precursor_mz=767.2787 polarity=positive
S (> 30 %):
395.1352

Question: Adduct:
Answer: [2M+Na]+
Question: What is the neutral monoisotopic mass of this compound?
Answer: 372.1449
Question: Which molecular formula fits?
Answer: C21H19F3N2O
Question: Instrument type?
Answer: Bruker timsTOF Pro 2
Question: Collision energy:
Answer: 20 eV
Question: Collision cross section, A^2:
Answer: 255.9
